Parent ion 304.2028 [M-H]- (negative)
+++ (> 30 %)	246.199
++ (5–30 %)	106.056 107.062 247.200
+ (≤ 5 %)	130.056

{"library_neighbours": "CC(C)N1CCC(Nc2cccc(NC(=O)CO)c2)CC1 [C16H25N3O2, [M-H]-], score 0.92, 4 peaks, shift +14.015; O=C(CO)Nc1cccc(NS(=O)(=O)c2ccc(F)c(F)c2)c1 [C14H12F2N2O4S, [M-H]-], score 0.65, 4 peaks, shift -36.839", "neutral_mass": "305.2103", "formula": "C17H27N3O2", "fragments": "130.056 C8H6N2-, 107.062 C6H7N2-, 106.056 C6H6N2-", "smiles": "CC(C)CN1CCC(Nc2cccc(NC(=O)CO)c2)CC1", "name": "2-hydroxy-N-(3-{[1-(2-methylpropyl)piperidin-4-yl]amino}phenyl)acetamide", "instrument": "Bruker timsTOF Pro 2", "collision_energy": "40 eV", "ccs": "189.8"}
